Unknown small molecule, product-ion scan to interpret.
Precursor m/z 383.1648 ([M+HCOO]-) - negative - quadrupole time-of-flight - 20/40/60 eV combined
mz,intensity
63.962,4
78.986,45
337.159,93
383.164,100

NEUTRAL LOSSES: CH2O2 (formic acid from the adduct) to 337.159
FORMULA: C17H26N2O3S
SMILES: S(C)(=O)(=O)CCC(C)NC(=O)NCC1(C)Cc2ccccc2C1
